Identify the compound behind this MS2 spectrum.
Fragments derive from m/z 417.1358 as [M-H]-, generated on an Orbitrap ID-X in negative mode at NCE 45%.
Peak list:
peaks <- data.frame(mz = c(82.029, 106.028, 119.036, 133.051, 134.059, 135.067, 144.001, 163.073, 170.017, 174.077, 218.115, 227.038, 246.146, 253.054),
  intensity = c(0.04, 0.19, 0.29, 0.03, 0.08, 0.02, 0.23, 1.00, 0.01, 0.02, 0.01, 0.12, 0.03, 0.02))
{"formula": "C18H20ClFN8O", "smiles": "CCn1nnc2c(N3CCN(CC(=O)Nc4ccc(F)c(Cl)c4)CC3)ncnc21"}
